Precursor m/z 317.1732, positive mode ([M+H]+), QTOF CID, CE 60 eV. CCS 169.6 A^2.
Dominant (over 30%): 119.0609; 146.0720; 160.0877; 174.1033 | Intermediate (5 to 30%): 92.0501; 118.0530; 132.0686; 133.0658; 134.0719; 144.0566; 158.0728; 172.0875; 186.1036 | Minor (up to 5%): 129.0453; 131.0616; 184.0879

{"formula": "C15H20N6O2", "smiles": "NC(=O)NC(=O)CN1CCCN(c2nc3ccccc3[nH]2)CC1"}
